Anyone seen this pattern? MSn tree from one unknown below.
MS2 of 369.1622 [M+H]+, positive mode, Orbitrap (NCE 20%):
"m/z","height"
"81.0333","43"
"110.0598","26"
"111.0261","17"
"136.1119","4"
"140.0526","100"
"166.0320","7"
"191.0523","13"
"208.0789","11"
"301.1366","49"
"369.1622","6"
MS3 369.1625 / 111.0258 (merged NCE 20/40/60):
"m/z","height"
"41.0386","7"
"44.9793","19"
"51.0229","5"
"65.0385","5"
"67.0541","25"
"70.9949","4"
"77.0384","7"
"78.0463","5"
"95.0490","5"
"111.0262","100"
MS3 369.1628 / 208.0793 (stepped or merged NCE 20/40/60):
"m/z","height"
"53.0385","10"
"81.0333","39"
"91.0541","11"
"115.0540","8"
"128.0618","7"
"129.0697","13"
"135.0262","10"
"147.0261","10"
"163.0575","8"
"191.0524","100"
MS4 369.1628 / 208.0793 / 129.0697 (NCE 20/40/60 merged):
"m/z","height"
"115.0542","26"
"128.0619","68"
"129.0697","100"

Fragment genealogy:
C21H25N2O2S+, minus C15H18N2O2 gives C6H7S+
C21H25N2O2S+, minus C10H11NO gives C11H14NOS+
1. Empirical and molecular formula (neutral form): C21H24N2O2S
2. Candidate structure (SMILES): C(=O)(NCCCc1ccccc1)N(CCc1cccs1)Cc1ccco1
